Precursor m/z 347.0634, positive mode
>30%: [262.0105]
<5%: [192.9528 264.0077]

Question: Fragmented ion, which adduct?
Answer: [M+H]+
Question: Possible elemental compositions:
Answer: C11H10F3N6O2P (+1.8 ppm), C14H16ClFN2O3S (+2.0 ppm), C10H9F3N8OS (-3.1 ppm), C9H16FN2O9P (-4.7 ppm), C13H13F2N2O5P (+9.0 ppm); 126 CHNOPSFCl formulas within 10 ppm
Question: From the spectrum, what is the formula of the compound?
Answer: C14H16ClFN2O3S
Question: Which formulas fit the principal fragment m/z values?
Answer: 262.0105 C10H10ClFNO2S+
Question: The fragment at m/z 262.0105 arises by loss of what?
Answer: C4H7NO
Question: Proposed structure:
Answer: O=C(NC1CC1)C1CCCN1S(=O)(=O)c1cc(Cl)ccc1F
Question: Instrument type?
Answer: Bruker timsTOF Pro 2
Question: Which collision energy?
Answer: 20 eV
Question: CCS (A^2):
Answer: 174.0
